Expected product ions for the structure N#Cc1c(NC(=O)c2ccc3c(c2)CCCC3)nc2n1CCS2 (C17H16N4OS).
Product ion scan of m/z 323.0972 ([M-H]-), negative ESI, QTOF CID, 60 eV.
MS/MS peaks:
104.013|541 / 118.029|22 [C7H4NO-] / 146.024|38 [C6H2N4O-] / 152.049|28 / 159.031|154 [C7H3N4O-] / 171.056|213 / 199.088|999 / 263.096|97 [C15H11N4O-]
